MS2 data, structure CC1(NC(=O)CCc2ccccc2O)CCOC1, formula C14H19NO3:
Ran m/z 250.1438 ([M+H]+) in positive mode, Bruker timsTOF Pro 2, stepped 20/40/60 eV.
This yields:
30-100%: m/z 77.0394 [C6H5+] / 102.0920 [C5H12NO+] / 107.0499 [C7H7O+] / 121.0654 [C8H9O+] / 250.1445 [C14H20NO3+]
5-30%: m/z 79.0550 [C6H7+] / 85.0656 [C5H9O+] / 91.0550 [C7H7+] / 103.0547 [C8H7+] / 149.0602 [C9H9O2+]
0-5%: m/z 84.0816 [C5H10N+] / 93.0706 [C7H9+] / 148.0765 [C9H10NO+] / 166.0864 [C9H12NO2+]
CCS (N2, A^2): 153.0
